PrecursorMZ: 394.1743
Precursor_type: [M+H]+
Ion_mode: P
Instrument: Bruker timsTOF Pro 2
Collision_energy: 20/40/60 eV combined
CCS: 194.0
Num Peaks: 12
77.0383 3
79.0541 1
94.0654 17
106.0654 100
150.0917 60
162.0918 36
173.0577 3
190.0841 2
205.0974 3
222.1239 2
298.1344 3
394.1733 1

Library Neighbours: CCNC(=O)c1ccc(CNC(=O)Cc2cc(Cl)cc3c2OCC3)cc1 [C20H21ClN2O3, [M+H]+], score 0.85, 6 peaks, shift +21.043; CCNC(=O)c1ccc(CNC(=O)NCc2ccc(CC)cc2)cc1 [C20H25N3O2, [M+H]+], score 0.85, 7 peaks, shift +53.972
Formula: C20H22F3N3O2
Groups: amide; urea; benzene ring; trifluoromethyl
Smiles: CCNC(=O)c1ccc(CNC(=O)NC(C)c2ccc(C(F)(F)F)cc2)cc1
